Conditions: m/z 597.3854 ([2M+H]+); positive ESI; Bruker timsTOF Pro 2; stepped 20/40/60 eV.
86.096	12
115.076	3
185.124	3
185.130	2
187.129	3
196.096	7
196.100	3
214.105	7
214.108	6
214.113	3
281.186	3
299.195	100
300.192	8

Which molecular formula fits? C15H26N2O4. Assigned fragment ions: 299.195 C15H27N2O4+, 214.108 C10H16NO4+, 196.096 C10H14NO3+, 86.096 C5H12N+. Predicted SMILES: CC(C)CN1CC(C(=O)NC2(CO)CCCOC2)CC1=O.
